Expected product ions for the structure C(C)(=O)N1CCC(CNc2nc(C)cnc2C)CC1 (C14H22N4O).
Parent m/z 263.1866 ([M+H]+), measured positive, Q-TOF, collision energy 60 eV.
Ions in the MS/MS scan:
136.088;4 C7H10N3+,124.087;3 C6H10N3+,109.076;3 C6H9N2+,107.061;11 C6H7N2+,98.097;100 C6H12N+,97.076;3 C5H9N2+,81.071;2 C6H9+,80.050;8 C5H6N+,70.066;4 C4H8N+,69.071;4 C5H9+
